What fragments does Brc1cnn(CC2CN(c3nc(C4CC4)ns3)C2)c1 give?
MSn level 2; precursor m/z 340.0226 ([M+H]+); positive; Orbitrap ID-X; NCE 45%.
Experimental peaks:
68.0494   179 = C4H6N+, 85.0106   84, 98.0058   236, 100.0215   999, 127.0324   184 = C5H7N2S+, 154.0434   388 = C6H8N3S+, 158.9554   58 = C4H4BrN2+, 184.9713   50 = C6H6BrN2+, 194.0750   374 = C9H12N3S+, 198.9869   317 = C7H8BrN2+, 230.9593   63, 340.0231   85 = C12H15BrN5S+
